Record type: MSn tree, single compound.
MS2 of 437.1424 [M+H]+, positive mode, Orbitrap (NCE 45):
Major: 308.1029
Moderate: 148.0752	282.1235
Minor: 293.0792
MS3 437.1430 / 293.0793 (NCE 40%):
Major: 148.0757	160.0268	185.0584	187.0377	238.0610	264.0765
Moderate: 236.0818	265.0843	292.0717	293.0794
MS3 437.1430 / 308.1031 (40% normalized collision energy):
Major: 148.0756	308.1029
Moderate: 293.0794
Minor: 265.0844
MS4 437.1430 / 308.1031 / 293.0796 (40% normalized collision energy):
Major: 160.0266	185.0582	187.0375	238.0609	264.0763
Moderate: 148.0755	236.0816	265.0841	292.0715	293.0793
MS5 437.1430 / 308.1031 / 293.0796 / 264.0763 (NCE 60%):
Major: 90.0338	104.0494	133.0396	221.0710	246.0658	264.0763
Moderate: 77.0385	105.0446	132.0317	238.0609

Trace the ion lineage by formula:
C23H19F2N4O3+, minus C7H8F2N gives C16H11N3O3+
C23H19F2N4O3+, minus C6H5F2N gives C17H14N3O3+, minus CH3 gives C16H11N3O3+, minus CHO gives C15H10N3O2+
FORMULA	C23H18F2N4O3
SMILES	COc1ccc(-n2c(C)nc3ccc(NC(=O)Nc4cc(F)ccc4F)cc3c2=O)cc1
